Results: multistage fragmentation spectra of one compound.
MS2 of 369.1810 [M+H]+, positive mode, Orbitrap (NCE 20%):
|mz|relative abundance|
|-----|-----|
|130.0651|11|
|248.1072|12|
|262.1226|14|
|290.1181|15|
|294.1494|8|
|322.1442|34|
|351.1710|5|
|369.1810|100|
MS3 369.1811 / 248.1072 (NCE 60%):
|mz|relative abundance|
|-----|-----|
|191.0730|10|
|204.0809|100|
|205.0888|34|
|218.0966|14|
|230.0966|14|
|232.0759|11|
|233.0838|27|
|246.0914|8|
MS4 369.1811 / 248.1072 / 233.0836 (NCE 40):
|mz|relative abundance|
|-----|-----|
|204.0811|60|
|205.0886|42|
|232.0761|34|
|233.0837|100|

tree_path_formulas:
C21H25N2O4+, minus C4H11NO3 gives C17H14NO+, minus CH3 gives C16H11NO+
- So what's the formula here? C21H24N2O4
- What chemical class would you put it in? Alkaloids and derivatives / Vobasan alkaloids
- Best-matching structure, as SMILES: CC=C1C[N+](C)([O-])C2Cc3c([nH]c4ccccc34)C(=O)CC1C2C(=O)OC
